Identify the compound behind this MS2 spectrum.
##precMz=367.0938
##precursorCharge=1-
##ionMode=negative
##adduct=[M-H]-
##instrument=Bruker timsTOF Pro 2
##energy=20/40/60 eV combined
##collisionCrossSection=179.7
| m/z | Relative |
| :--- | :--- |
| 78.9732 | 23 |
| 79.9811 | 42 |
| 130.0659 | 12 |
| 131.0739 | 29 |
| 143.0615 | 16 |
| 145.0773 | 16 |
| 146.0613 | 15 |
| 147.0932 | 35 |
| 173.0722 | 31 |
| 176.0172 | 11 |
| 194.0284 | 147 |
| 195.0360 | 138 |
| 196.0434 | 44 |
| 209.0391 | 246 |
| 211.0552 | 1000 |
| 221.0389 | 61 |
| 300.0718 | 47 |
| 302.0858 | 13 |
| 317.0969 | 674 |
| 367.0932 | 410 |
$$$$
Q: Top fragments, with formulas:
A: 317.0969 C16H17N2O3S-, 300.0718 C16H14NO3S-, 209.0391 C9H9N2O2S-, 196.0434 C9H10NO2S-, 194.0284 C9H8NO2S-, 79.9811 H2NO2S-
Q: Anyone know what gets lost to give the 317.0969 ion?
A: CF2
Q: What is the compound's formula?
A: C17H18F2N2O3S
Q: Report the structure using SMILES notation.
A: NS(=O)(=O)c1ccc2c(c1)N(Cc1ccccc1OC(F)F)CCC2
